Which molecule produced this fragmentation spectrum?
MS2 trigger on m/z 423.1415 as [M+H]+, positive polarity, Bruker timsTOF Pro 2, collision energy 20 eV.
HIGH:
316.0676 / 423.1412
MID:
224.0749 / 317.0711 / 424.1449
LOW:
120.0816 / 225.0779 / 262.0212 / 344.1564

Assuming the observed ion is [M+H]+, M is 423.1415 - 1.0073 = 422.1342 Da.
Formula: C20H26N2O4S2, +2.0 ppm, RDBE 9 (one of 219 candidates at 10 ppm).
Explained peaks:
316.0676 C13H18NO4S2+, loss of C7H9N
262.0212 C9H12NO4S2+, loss of C11H15N
224.0749 C11H14NO2S+, loss of C9H13NO2S
120.0816 C8H10N+, loss of C12H17NO4S2
These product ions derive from CN(CC1CCCN1c1ccc(S(C)(=O)=O)cc1S(C)(=O)=O)c1ccccc1, molecular formula C20H26N2O4S2.
